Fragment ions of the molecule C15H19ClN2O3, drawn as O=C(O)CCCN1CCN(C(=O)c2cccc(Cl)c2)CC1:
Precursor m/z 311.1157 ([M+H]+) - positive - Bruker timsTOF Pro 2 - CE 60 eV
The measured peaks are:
138.9967   34; 111.0004   100; 75.0240   10; 74.0167   3
